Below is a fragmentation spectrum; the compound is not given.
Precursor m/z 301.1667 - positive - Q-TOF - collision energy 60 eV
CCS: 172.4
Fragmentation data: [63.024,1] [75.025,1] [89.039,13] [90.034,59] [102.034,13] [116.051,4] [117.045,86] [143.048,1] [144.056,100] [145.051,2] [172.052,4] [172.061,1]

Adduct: [M+H]+
Formula: C16H20N4O2
Groups: amide; alcohol; benzene ring
Smiles: CC(C)(O)CN(C(=O)c1ccc(-c2ncn[nH]2)cc1)C1CC1
